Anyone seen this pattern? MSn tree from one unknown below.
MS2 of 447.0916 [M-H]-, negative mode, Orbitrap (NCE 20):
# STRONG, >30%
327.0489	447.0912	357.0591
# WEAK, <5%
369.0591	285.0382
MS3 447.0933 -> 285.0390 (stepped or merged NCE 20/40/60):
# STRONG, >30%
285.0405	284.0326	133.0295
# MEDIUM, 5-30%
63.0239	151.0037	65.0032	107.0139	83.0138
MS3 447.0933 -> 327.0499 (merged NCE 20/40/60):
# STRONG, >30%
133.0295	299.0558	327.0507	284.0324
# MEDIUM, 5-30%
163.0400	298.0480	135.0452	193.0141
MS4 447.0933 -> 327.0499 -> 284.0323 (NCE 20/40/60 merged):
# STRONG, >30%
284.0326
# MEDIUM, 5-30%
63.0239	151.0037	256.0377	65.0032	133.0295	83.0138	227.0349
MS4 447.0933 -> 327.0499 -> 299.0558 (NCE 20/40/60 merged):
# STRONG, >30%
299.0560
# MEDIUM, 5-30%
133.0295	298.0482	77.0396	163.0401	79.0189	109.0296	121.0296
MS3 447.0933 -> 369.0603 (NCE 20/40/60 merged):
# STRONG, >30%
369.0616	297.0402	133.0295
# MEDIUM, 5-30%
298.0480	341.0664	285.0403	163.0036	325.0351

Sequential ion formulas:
C21H19O11- -(C6H10O5)-> C15H9O6-
C21H19O11- -(C4H8O4)-> C17H11O7- -(C2H3O)-> C15H8O6-
C21H19O11- -(C4H8O4)-> C17H11O7- -(CO)-> C16H11O6-
C21H19O11- -(C2H6O3)-> C19H13O8-
{"formula": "C21H20O11", "smiles": "O=c1cc(-c2ccc(O)c(O)c2)oc2c(C3OC(CO)C(O)C(O)C3O)c(O)cc(O)c12", "name": "Orientin", "reported_from": "Passiflora incarnata, Vitex polygama, among others"}
